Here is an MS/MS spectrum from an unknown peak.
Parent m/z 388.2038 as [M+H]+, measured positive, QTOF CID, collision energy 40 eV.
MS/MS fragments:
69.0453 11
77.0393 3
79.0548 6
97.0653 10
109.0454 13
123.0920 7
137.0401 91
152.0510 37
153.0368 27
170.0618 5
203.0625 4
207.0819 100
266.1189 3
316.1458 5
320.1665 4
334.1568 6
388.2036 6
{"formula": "C21H26FN3O3", "smiles": "O=C(NC1CC(Cn2ccnc2)CC1O)c1ccc(F)c(COCC2CC2)c1"}
